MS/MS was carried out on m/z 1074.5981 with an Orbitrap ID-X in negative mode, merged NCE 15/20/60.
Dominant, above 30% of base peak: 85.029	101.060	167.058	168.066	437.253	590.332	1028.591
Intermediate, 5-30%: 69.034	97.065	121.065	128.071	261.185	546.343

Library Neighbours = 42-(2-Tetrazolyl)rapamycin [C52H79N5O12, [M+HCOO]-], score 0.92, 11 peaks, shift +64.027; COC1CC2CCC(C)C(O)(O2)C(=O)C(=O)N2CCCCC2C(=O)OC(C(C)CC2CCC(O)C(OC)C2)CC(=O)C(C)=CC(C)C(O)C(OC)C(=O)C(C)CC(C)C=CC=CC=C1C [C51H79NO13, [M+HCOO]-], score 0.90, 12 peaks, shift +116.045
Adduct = [M+HCOO]-
Formula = C56H87NO16
Fragments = 1028.591 C56H86NO16-; 101.060 C5H9O2-; 85.029 C4H5O2-; 69.034 C4H5O-
Groups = ester, lactone, lactam, ketone, alcohol, methoxy, piperidine
Smiles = C12CCC(C)C(O)(O1)C(=O)C(=O)N1CCCCC1C(=O)OC(C(C)CC1CCC(OC(=O)C(C)(CO)CO)C(OC)C1)CC(=O)C(C)C=C(C)C(O)C(OC)C(=O)C(C)CC(C)C=CC=CC=C(C)C(OC)C2
Name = Temsirolimus
